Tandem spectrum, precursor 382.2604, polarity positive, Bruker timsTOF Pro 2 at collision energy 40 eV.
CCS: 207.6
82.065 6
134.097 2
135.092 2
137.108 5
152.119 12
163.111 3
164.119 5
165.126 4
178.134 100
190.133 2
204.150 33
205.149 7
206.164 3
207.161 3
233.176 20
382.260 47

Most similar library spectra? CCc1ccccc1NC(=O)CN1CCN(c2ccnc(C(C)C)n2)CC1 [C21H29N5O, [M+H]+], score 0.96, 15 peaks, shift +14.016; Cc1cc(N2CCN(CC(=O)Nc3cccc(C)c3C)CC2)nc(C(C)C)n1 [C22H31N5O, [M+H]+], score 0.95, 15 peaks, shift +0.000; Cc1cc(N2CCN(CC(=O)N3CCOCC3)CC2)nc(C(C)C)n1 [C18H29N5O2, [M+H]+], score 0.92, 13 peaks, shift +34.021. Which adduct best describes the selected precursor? [M+H]+. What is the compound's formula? C22H31N5O. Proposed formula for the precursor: C22H32N5O+. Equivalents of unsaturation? 10. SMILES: CCc1ccccc1NC(=O)CN1CCN(c2cc(C)nc(C(C)C)n2)CC1.
